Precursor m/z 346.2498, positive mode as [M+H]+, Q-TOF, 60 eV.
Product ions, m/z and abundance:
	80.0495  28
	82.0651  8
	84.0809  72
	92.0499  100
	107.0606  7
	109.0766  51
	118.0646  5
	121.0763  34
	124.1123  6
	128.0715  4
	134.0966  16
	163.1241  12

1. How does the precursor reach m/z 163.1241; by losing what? C10H17NO2
2. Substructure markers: 84.0809 = tetrahydropyridinium (piperidine type)
3. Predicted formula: C20H31N3O2
4. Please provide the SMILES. CC(C)(C)OC(=O)N1CCC(N(Cc2ccccn2)CC2CC2)CC1
